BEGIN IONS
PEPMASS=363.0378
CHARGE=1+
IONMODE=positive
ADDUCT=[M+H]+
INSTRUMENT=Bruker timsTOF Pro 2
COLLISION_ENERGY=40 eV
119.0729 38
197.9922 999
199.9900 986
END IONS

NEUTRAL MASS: 362.0300
PRECURSOR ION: C13H20BrN2O3S+
FORMULA: C13H19BrN2O3S
GROUPS: amide; aniline nitrogen; sulfonamide; benzene ring; aryl bromide
SMILES: Cc1cc(N(CC(=O)NC(C)C)S(C)(=O)=O)ccc1Br
NAME: 2-[N-(4-bromo-3-methylphenyl)methanesulfonamido]-N-(propan-2-yl)acetamide
